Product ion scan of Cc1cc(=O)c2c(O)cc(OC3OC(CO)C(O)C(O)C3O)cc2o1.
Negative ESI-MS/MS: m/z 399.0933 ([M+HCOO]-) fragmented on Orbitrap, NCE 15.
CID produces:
strong (>30%): 191.0348 [C10H7O4-]
medium (5-30%): 44.9981 [CHO2-] 353.0855 [C16H17O9-] 399.0919
